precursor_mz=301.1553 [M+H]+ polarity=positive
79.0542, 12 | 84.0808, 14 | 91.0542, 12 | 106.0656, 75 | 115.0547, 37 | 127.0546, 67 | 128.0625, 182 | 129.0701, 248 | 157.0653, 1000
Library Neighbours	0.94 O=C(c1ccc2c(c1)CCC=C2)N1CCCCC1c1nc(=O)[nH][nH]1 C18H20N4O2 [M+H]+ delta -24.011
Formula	C17H20N2O3
Groups	alcohol; urea; benzene ring; furan
Smiles	c1cccc(C(NC(=O)NCC2(O)CCC2)c2ccco2)c1
Name	1-[(furan-2-yl)(phenyl)methyl]-3-[(1-hydroxycyclobutyl)methyl]urea
Instrument	Bruker timsTOF Pro 2
Collision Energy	40 eV
Ccs	170.1
